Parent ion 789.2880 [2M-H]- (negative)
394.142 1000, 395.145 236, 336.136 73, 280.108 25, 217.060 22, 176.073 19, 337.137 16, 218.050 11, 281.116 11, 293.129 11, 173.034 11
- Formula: C21H21N3O5
- Inferred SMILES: c1ccc(OCC(=O)Nc2ccc3c(c2)NC(=O)C(C)O3)cc1N1CCCC1=O
- Which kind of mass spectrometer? Bruker timsTOF Pro 2
- CE: stepped 20/40/60 eV
- Collision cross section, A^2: 259.4
